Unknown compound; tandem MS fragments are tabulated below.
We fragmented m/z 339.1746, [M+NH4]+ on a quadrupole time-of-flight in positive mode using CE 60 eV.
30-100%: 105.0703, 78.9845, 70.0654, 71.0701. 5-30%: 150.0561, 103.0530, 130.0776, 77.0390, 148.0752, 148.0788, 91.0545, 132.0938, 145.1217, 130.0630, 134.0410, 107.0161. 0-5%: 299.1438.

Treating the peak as [M+NH4]+ leaves a neutral of 339.1746 - 18.0338 = 321.1408 Da.
At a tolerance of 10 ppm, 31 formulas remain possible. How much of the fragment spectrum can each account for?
C17H23NO3S +2.8 ppm, 84%
C13H22F2N3O2P -3.1 ppm, 77%
C10H20FN7O2S +7.6 ppm, 85%
Parsimony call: C17H23NO3S (+2.8 ppm, RDBE 7) beats C10H20FN7O2S, which covers the fragments equally but needs more heteroatom kinds.
Assigned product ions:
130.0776 C10H10+, loss of C7H17N2O3S
105.0703 C8H9+, loss of C9H18N2O3S
103.0530 C8H7+, loss of C9H20N2O3S
78.9845 CH3O2S+, loss of C16H24N2O
70.0654 C4H8N+, loss of C13H19NO3S
Substructure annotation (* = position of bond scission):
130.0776 *c1ccc(C)c2c1CCC2
78.9845 *S(C)(=O)=O
70.0654 *CN(*)C1CC1
Formula C17H23NO3S - structure C(=O)(c1ccc(C)c2c1CCC2)N(CCS(C)(=O)=O)C1CC1.
